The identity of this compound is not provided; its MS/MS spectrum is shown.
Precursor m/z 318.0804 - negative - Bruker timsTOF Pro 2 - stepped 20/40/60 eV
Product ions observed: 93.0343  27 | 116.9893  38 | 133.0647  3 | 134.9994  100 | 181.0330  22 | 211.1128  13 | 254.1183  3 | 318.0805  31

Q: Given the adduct [M-H]-, what is the neutral mass? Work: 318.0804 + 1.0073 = 319.0877 Da.
Formula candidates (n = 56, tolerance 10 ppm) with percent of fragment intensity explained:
C16H17NO4S -0.5 ppm, 98%
C10H18N5O3PS +2.8 ppm, 94%
C15H15FN3O2P -2.9 ppm, 98%
C9H14FN7O3S +4.4 ppm, 92%
C12H16F2N3O3P -6.4 ppm, 98%
Tie-break: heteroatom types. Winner C16H17NO4S (-0.5 ppm, RDBE 9); runner-up C15H15FN3O2P needs more element kinds.
Main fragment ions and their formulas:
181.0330 C9H9O2S-, loss of C7H7NO2
134.9994 C3H5NO3S-, loss of C13H11O
116.9893 C3H3NO2S-, loss of C13H13O2
93.0343 C6H5O-, loss of C10H11NO3S
Name: 2-[(2-phenoxyphenyl)methanesulfonyl]propanamide; Formula: C16H17NO4S; SMILES: CC(C(N)=O)S(=O)(=O)Cc1ccccc1Oc1ccccc1
